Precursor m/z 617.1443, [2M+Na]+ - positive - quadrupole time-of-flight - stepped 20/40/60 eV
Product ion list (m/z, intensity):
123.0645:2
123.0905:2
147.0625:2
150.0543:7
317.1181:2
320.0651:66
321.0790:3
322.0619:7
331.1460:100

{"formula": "C14H16ClNO4", "smiles": "Cc1cccc(C(=O)N2CCC(O)(C(=O)O)CC2)c1Cl"}
